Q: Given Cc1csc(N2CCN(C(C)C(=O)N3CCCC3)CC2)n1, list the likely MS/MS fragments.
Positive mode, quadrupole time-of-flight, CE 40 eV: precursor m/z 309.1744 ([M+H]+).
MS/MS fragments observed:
- 141.049 [100] <C6H9N2S+>
- 167.064 [70] <C8H11N2S+>
- 210.106 [55] <C10H16N3S+>
- 96.082 [47] <C6H10N+>
- 115.033 [15] <C4H7N2S+>
- 70.066 [9] <C4H8N+>
- 94.066 [6] <C6H8N+>
- 212.102 [4]
CCS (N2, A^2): 175.2
